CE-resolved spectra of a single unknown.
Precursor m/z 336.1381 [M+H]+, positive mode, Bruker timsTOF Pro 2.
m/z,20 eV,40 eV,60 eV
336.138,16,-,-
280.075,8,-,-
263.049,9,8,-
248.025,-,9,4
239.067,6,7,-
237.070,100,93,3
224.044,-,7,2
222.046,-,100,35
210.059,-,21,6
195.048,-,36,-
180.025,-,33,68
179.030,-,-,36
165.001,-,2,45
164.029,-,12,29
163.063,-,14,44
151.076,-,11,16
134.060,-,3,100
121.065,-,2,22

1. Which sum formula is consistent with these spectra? C16H21N3O3S
2. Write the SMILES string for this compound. COc1ccc(-c2csc(NC(=O)NC(C)(C)C)n2)c(OC)c1
